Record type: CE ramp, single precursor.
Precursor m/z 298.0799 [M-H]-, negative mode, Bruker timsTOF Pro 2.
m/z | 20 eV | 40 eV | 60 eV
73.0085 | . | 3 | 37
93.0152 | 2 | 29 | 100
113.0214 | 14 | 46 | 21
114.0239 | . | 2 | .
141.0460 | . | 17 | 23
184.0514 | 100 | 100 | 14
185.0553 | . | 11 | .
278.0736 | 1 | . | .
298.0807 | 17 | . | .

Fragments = 184.0514 C10H6N3O-; 141.0460 C9H5N2-; 113.0214 C6H3F2-; 73.0085 C6H-
Formula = C16H11F2N3O
Smiles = O=C(Nc1cccc(-c2ncc[nH]2)c1)c1cccc(F)c1F
